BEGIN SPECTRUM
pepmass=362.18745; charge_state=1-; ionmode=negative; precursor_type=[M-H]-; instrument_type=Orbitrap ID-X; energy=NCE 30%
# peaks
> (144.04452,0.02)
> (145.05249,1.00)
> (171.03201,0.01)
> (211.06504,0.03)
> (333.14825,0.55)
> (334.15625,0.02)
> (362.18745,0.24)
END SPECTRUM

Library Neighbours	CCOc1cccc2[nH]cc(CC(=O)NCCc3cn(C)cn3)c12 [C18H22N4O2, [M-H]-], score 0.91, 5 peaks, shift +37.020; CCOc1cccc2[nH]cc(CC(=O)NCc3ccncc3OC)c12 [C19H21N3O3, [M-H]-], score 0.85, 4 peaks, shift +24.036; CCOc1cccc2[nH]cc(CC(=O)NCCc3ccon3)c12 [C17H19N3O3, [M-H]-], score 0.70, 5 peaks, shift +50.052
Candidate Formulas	C22H25N3O2 (+0.1 ppm), C11H28ClF2N7O2 (-3.8 ppm), C11H27F2N5O6 (+4.9 ppm); 23 CHNOPSFCl formulas within 5 ppm
Formula	C22H25N3O2
Fragments	333.14825 C20H19N3O2-
Groups	amide, benzene ring, pyridine, indole
Smiles	CCOc1cccc2[nH]cc(CC(=O)NCC3(c4ccccn4)CCC3)c12
Name	2-(4-ethoxy-1H-indol-3-yl)-N-{[1-(pyridin-2-yl)cyclobutyl]methyl}acetamide
